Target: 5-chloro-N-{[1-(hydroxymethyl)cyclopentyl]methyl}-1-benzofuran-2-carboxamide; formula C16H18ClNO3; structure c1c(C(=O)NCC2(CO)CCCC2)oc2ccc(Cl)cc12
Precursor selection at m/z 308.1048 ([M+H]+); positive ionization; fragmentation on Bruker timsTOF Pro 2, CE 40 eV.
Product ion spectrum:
93.0706 3
95.0862 28
123.0003 10
125.0159 10
153.0111 9
178.9902 100
196.0168 16
CCS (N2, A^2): 174.8
